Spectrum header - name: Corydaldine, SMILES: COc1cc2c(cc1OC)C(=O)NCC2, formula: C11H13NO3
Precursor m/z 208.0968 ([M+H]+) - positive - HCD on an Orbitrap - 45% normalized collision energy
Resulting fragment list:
79.054(135)
103.054(119)
105.070(330)
121.064(90)
133.064(220)
134.072(218)
135.044(143)
135.080(85)
150.067(918)
163.075(104)
165.091(999)
208.097(91)
